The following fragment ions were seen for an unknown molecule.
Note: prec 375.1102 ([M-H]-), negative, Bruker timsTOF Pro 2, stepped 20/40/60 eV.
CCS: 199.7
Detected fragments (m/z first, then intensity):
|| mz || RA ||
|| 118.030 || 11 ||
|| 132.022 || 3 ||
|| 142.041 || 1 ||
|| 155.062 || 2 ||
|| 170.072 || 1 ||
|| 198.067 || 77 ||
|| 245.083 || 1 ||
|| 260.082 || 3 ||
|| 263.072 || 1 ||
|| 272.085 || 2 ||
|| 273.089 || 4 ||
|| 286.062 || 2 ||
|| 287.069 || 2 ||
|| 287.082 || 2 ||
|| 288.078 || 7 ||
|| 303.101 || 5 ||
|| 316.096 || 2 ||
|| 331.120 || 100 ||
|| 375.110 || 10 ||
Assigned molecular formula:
C20H16N4O4
Predicted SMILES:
COc1ccc(-c2nn3c(CCC(=O)O)nc4ccccc4c3nc2=O)cc1
